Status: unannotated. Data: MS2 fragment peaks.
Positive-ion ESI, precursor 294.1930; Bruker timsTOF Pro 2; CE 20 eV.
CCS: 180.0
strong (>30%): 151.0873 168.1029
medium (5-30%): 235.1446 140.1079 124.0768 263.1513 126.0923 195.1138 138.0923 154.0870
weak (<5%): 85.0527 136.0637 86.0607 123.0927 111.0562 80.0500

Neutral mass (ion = [M+H]+): 294.1930 - 1.0073 = 293.1857 Da.
Note: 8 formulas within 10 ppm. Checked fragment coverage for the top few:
C14H23N5O2 +1.9 ppm, 100%
C11H24FN5O3 -2.0 ppm, 39%
C9H24ClN9 +4.8 ppm, 88%
m/z 124.0768: C7H10NO+ (C14H23N5O2); unassigned (C9H24ClN9).
Fragment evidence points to C14H23N5O2; deviation +1.9 ppm, 6 rings plus double bonds.
Formulas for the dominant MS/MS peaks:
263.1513 C13H19N4O2+, loss of methylamine (CH5N)
168.1029 C9H14NO2+, loss of C5H10N4
140.1079 C8H14NO+, loss of C6H10N4O
126.0923 C7H12NO+, loss of C7H12N4O
124.0768 C7H10NO+, loss of C7H14N4O
Substructures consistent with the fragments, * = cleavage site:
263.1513 *C(C)c1cn(CC(=O)N2CCOCC2C2CC2)nn1
168.1029 *CC(=O)N1CCOCC1C1CC1
126.0923 *N1CCOCC1C1CC1
124.0768 *N1CCOCC1C1CC1
These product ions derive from CNC(C)c1cn(CC(=O)N2CCOCC2C2CC2)nn1, molecular formula C14H23N5O2.
